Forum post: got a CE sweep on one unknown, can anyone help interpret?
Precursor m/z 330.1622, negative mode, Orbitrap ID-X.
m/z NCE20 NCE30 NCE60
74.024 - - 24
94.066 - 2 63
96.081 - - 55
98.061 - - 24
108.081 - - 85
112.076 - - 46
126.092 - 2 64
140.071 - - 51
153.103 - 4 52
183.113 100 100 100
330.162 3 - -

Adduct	[M-H]-
Fragments	183.113 C9H15N2O2-; 153.103 C8H13N2O-; 140.071 C7H10NO2-; 126.092 C7H12NO-; 112.076 C6H10NO-; 108.081 C7H10N-; 98.061 C5H8NO-; 96.081 C6H10N-
Formula	C15H23F2N3O3
Smiles	CNC(=O)C12CCOCC1CN(C(=O)NC1CCC(F)(F)C1)C2
